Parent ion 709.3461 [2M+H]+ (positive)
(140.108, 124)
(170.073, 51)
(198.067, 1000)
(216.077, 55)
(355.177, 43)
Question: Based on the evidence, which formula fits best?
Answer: C19H22N4O3
Question: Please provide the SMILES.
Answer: O=C(O)CCC1CCCCN1C(=O)c1cccc(Nc2cnccn2)c1
Question: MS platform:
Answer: Bruker timsTOF Pro 2
Question: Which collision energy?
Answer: 60 eV
Question: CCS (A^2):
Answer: 254.1
